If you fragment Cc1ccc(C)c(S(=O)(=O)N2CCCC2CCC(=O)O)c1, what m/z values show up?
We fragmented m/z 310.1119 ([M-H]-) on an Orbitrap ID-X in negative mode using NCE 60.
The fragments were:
#1 184.0432; 45
#2 169.0323; 46
#3 151.0217; 3
#4 130.0658; 3
#5 121.0654; 6
#6 120.0814; 14
#7 105.0706; 5
#8 91.9807; 5
#9 79.9807; 13
#10 78.9729; 10
#11 64.9698; 81
#12 63.9620; 100
